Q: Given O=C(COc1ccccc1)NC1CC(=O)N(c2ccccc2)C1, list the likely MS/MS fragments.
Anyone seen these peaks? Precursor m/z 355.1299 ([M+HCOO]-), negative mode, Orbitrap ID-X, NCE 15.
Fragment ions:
# Strong
150.0552,309.1233 [C18H17N2O3-]
# Medium
44.9976
